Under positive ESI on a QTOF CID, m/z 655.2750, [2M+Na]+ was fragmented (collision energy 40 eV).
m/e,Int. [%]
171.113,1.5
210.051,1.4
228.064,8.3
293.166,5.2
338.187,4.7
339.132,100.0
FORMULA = C17H20N2O4
FRAGMENTS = 339.132 C17H20N2NaO4+; 228.064 C11H11NNaO3+
NAME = 2-{1-[2-(2-oxo-1,2,3,4-tetrahydroquinolin-1-yl)acetyl]pyrrolidin-2-yl}acetic acid
SMILES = O=C(O)CC1CCCN1C(=O)CN1C(=O)CCc2ccccc21
